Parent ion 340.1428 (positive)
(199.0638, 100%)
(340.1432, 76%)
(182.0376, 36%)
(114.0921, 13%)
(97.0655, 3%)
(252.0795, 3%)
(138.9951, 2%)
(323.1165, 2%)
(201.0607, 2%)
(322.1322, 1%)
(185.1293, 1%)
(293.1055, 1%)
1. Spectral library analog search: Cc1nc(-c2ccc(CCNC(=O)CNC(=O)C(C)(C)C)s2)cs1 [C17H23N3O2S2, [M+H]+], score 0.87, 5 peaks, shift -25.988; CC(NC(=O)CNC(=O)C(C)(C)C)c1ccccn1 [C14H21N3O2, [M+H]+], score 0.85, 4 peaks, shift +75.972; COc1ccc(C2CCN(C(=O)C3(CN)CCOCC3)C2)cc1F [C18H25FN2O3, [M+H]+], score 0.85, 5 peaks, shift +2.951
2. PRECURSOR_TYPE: [M+H]+
3. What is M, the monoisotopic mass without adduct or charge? 339.1350
4. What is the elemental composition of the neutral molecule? C16H22ClN3O3
5. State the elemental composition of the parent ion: C16H23ClN3O3+
6. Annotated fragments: 199.0638 C9H12ClN2O+, 182.0376 C9H9ClNO+, 114.0921 C6H12NO+
7. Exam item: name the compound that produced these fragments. 2-amino-N-{2-[(4-chlorophenyl)formamido]ethyl}-2-(oxan-4-yl)acetamide
8. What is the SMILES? NC(C(=O)NCCNC(=O)c1ccc(Cl)cc1)C1CCOCC1
9. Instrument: Bruker timsTOF Pro 2
10. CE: 20 eV
11. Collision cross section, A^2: 184.2
